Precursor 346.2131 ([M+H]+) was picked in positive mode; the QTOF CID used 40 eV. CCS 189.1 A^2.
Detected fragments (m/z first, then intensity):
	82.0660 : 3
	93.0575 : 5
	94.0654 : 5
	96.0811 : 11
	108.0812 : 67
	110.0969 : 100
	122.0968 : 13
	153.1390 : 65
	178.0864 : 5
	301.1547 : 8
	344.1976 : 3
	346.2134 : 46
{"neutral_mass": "345.2052", "precursor_ion": "C19H28N3O3+", "fragments": "301.1547 C17H21N2O3+; 178.0864 C10H12NO2+; 153.1390 C9H17N2+; 122.0968 C8H12N+; 110.0969 C7H12N+; 108.0812 C7H10N+; 96.0811 C6H10N+; 94.0654 C6H8N+", "formula": "C19H27N3O3", "rdbe": "8", "groups": "amide, tertiary amine, benzene ring, piperidine, pyrrolidine", "smiles": "CN1CCC2CN(CC(=O)Nc3ccc4c(c3)OCCCO4)CC2C1"}
